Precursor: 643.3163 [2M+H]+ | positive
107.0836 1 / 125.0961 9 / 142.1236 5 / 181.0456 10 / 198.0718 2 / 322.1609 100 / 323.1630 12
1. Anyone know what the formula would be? C18H21F2NO2
2. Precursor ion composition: C36H43F4N2O4+
3. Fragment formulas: 322.1609 C18H22F2NO2+, 181.0456 C10H7F2O+, 142.1236 C8H16NO+, 125.0961 C8H13O+
4. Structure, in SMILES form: CC1(C)C(NC(=O)C2CC2c2cccc(F)c2F)C2CCOC21
5. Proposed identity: 2-(2,3-difluorophenyl)-N-{7,7-dimethyl-2-oxabicyclo[3.2.0]heptan-6-yl}cyclopropane-1-carboxamide
6. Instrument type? Bruker timsTOF Pro 2
7. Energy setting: 40 eV
8. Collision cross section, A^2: 251.8
